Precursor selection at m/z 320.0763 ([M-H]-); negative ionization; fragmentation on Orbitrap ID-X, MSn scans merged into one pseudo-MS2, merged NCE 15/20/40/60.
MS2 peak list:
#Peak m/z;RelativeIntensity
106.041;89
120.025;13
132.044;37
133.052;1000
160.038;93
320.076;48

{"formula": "C14H10F3N5O", "smiles": "O=C(Nc1cccc(C(F)(F)F)c1)Nc1cccn2ncnc12", "name": "3-{[1,2,4]TRIAZOLO[1,5-A]PYRIDIN-8-YL}-1-[3-(TRIFLUOROMETHYL)PHENYL]UREA"}
